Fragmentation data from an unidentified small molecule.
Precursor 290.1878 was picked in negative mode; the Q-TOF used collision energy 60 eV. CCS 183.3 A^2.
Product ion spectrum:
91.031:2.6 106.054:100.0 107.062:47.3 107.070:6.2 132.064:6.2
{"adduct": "[M-H]-", "precursor_ion": "C16H24N3O2-", "fragments": "107.062 C6H7N2-; 106.054 C6H6N2-", "formula": "C16H25N3O2", "smiles": "CC(C)N1CCC(Nc2cccc(NC(=O)CO)c2)CC1"}
